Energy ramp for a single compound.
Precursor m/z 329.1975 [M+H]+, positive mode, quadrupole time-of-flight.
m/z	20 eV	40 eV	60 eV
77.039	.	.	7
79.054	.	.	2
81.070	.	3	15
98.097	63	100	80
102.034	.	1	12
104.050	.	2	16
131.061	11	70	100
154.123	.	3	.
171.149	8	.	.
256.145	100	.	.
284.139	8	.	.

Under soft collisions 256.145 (C15H18N3O+) leads; under hard collisions 131.061 (C8H7N2+) leads.
Fragments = 256.145 C15H18N3O+, 131.061 C8H7N2+, 104.050 C7H6N+, 102.034 C7H4N+, 98.097 C6H12N+, 81.070 C6H9+
Formula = C18H24N4O2
Smiles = CCNC(=O)C1(NC(=O)CNc2ccc(C#N)cc2)CCCCC1
